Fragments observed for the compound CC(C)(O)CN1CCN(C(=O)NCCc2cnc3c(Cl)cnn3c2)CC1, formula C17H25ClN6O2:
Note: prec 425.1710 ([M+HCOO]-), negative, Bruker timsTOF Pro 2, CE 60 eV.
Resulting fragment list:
166.0174 100 C7H5ClN3-
139.0072 85
130.0780 5
130.0411 71 C7H4N3-
125.9853 4
103.0296 20 C6H3N2-
76.0196 6
